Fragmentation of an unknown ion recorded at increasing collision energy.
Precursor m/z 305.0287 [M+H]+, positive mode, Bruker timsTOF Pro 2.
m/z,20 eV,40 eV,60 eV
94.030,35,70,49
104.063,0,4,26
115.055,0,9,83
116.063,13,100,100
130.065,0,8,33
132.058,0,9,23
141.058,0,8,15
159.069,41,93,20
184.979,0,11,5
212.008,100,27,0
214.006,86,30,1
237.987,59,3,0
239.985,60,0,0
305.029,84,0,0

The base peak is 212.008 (C9H11BrN+) when the collision energy is low and 116.063 (C9H8+) when it is high.
{"fragments": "237.987 C10H9BrNO+, 212.008 C9H11BrN+, 159.069 C10H9NO+, 141.058 C10H7N+, 130.065 C9H8N+, 116.063 C9H8+, 115.055 C9H7+, 104.063 C8H8+", "formula": "C14H13BrN2O", "smiles": "O=C(c1ccc[nH]1)N1CCc2c(Br)cccc2C1"}
